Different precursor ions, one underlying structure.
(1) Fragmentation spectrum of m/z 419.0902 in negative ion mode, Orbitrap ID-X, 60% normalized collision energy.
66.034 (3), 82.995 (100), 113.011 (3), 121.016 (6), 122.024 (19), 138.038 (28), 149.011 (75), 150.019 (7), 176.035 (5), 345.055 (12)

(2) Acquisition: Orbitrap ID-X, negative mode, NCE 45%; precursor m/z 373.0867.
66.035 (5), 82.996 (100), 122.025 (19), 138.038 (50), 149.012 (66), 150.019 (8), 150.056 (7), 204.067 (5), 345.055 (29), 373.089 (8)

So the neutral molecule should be 374.0920 from 419.0902 as [M+HCOO]-, 374.0940 from 373.0867 as [M-H]-.
formula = C18H18N2O5S
fragments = from the [M-H]- precursor, 345.055 C16H13N2O5S-; 149.012 C7H3NO3-; 138.038 C7H8NS-; 122.025 C6H4NO2-; 82.996 C4H3S-
smiles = O=C(Nc1ccc2c(c1)OCCO2)C1COCC(=O)N1Cc1cccs1
